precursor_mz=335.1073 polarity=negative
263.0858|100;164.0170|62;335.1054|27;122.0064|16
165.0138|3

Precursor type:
[M-H]-
So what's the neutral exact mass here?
336.1144
Which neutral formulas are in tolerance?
C16H20N2O4S (+0.6 ppm), C12H23ClF2O6 (-1.6 ppm), C8H19ClF2N6O4 (+6.4 ppm), C13H22Cl2N4O2 (+7.7 ppm); 75 CHNOPSFCl formulas within 10 ppm
What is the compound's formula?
C16H20N2O4S
Precursor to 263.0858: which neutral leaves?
C3H4O2
Enter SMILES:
CC(C)CN(CCC(=O)O)C(=O)c1ccc2c(c1)NC(=O)CS2
Can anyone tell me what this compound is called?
3-[N-(2-methylpropyl)-1-(3-oxo-3,4-dihydro-2H-1,4-benzothiazin-6-yl)formamido]propanoic acid
Instrument:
Bruker timsTOF Pro 2
CE:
20/40/60 eV combined
Collision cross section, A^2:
187.4
